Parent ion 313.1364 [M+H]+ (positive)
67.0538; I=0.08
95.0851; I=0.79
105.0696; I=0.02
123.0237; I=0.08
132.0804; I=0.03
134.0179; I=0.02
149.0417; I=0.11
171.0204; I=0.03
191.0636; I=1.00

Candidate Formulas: C16H22FO3P (+0.2 ppm), C17H22ClFO2 (-0.4 ppm), C18H20N2OS (-1.6 ppm); 18 CHNOPSFCl formulas within 5 ppm
Formula: C18H20N2OS
Smiles: n1c(NC(=O)C2CC3CCC2C3)sc(C)c1-c1ccccc1
Instrument: Orbitrap ID-X
Collision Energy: NCE 60
